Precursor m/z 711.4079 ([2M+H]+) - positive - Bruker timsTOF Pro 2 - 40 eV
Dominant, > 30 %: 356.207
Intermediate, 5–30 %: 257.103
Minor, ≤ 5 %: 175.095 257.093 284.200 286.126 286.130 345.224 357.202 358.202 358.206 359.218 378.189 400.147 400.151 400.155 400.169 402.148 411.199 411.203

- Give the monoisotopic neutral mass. 355.2008
- Predicted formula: C19H25N5O2
- Main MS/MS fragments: 356.207 C19H26N5O2+, 286.130 C14H16N5O2+, 257.103 C13H13N4O2+
- Enter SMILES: CCC(CC)N1CC(C(=O)Nc2cnn(Cc3ccccn3)c2)CC1=O
